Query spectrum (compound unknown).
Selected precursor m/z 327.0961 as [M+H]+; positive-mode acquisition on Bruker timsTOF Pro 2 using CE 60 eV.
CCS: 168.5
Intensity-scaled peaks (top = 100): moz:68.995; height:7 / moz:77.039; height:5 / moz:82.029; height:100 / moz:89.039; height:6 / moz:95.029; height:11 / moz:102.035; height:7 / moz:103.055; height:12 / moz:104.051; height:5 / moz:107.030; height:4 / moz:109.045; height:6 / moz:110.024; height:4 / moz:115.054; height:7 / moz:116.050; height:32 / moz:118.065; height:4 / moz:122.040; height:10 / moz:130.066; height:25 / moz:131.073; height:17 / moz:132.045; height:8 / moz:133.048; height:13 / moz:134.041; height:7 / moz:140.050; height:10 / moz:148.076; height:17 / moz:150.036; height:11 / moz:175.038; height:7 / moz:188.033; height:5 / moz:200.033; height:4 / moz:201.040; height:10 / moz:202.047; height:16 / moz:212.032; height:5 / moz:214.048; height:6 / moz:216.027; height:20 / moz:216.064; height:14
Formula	C15H13F3N2O3
Groups	amide; benzene ring; trifluoromethyl
Smiles	c1cc2c(cc1OC(F)(F)F)CCCN2C(=O)c1cc(C)no1
Name	1-(3-methyl-1,2-oxazole-5-carbonyl)-6-(trifluoromethoxy)-1,2,3,4-tetrahydroquinoline
